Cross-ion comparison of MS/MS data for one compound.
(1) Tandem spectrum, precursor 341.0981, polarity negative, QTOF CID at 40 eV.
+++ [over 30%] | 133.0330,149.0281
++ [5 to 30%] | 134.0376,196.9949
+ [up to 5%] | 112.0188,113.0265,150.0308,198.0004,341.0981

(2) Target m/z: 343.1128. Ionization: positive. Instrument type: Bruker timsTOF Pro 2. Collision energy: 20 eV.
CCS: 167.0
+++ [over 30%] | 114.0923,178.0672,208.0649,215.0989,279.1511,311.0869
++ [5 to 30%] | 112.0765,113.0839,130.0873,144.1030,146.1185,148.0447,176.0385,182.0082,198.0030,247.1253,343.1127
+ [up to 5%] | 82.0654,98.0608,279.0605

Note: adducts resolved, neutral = 342.1054 from 341.0981 as [M-H]-; 342.1055 from 343.1128 as [M+H]+.
{"formula": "C15H19FN2O4S", "fragments": "from the [M+H]+ precursor, 311.0869 C14H16FN2O3S+; 208.0649 C7H14NO4S+; 148.0447 C5H10NO2S+; 130.0873 C6H12NO2+; 114.0923 C6H12NO+", "name": "4-fluoro-3-{[(2S,4S)-4-methoxy-2-(methoxymethyl)pyrrolidin-1-yl]sulfonyl}-1H-indole", "smiles": "COCC1CC(OC)CN1S(=O)(=O)c1c[nH]c2cccc(F)c12"}
